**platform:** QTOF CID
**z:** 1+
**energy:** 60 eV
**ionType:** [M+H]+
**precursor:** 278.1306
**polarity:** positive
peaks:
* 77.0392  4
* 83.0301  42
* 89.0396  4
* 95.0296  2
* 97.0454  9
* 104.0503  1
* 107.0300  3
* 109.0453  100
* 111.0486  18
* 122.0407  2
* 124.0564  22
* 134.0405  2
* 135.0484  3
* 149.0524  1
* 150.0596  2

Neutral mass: 277.1227
Ion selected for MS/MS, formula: C14H17FN3O2+
Which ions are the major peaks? 109.0453 C7H6F+; 97.0454 C6H6F+
Ion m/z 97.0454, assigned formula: C6H6F+
Loss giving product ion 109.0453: C7H11N3O2
What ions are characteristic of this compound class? 109.0453 = fluorobenzyl
Molecular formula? C14H16FN3O2
Number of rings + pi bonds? 8
Can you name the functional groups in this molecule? benzene ring, aryl fluoride
Annotation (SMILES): C(c1ccc(F)cc1)c1noc(NCC2CCCO2)n1
